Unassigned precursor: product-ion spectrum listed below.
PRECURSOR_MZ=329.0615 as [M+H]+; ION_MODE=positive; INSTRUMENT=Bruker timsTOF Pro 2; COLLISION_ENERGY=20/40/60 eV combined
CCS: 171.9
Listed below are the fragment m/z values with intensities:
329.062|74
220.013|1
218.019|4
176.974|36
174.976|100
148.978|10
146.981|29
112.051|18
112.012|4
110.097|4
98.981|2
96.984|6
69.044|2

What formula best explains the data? C13H11ClF2N4O2. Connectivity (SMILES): Cn1nc2n(c1=O)CCN(C(=O)c1ccc(F)c(Cl)c1F)C2.
